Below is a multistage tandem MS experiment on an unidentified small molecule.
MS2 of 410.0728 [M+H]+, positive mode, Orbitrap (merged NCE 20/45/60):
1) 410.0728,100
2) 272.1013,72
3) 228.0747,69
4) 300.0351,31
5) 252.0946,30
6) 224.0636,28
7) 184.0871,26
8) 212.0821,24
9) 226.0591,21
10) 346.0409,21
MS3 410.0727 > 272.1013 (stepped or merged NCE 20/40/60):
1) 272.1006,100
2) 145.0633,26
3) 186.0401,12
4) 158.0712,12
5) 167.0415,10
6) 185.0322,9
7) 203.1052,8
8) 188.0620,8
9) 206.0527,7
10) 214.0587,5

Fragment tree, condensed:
C14H16F3N3O6P+ -(C2H3O5P)-> C12H13F3N3O+
{"formula": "C14H15F3N3O6P", "class": "Organoheterocyclic compounds > Diazanaphthalenes > Benzodiazines", "name": "Fanapanel", "smiles": "O=c1[nH]c2cc(C(F)(F)F)c(N3CCOCC3)cc2n(CP(=O)(O)O)c1=O"}
